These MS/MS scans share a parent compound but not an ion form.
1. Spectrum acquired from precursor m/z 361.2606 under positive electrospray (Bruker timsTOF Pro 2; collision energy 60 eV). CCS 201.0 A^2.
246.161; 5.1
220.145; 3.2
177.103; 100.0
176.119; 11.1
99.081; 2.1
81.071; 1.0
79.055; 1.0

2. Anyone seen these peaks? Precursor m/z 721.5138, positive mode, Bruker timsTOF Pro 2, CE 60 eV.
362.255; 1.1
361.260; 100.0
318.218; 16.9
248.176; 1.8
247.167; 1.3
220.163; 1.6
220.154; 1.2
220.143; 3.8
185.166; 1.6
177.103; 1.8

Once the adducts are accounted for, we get 360.2533 from 361.2606 as [M+H]+; 360.2533 from 721.5138 as [2M+H]+.
Formula: C20H32N4O2
Fragments: from the [2M+H]+ precursor, 361.260 C20H33N4O2+, 318.218 C18H28N3O2+, 220.143 C12H18N3O+
Name: 1-(3-cyclohexyl-1H-pyrazole-5-carbonyl)-4-[(oxan-4-yl)methyl]piperazine
Smiles: O1CCC(CN2CCN(C(=O)c3cc(C4CCCCC4)n[nH]3)CC2)CC1
